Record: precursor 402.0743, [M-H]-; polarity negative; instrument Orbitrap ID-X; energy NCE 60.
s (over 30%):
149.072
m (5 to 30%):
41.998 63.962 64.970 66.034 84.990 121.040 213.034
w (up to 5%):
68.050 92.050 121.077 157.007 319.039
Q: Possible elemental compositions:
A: C12H22ClN3O8S (-0.1 ppm), C16H16F3N3O4S (+0.5 ppm), C15H14F4N5O2P (-1.4 ppm), C16H20Cl2FN5S (+3.8 ppm), C23H18NO2PS (+4.9 ppm); 102 CHNOPSFCl formulas within 5 ppm
Q: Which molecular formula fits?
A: C16H16F3N3O4S
Q: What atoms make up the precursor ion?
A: C16H15F3N3O4S-
Q: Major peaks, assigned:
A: 213.034 C8H9N2O3S-, 149.072 C8H9N2O-, 84.990 CF3O-, 64.970 HO2S-, 41.998 CNO-
Q: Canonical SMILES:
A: O=C1NCCCn2cc(S(=O)(=O)NCc3ccc(OC(F)(F)F)cc3)cc21
Q: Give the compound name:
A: 1-OXO-N-{[4-(TRIFLUOROMETHOXY)PHENYL]METHYL}-1H,2H,3H,4H,5H-PYRROLO[1,2-A][1,4]DIAZEPINE-8-SULFONAMIDE
